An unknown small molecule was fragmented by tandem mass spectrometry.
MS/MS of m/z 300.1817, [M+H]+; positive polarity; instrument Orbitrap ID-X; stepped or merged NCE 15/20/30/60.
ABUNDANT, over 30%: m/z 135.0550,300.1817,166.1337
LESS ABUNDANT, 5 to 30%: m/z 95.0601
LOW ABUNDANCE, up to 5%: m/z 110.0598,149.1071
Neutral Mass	299.1746
Precursor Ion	C16H22N5O+
Fragments	166.1337 C9H16N3+, 135.0550 C7H7N2O+, 95.0601 C5H7N2+
Formula	C16H21N5O
Rdbe	9
Groups	urea; pyridine; pyrrolidine; pyrazole
Smiles	Cc1cc(NC(=O)N2CCC(Cc3cnn(C)c3)C2)ccn1
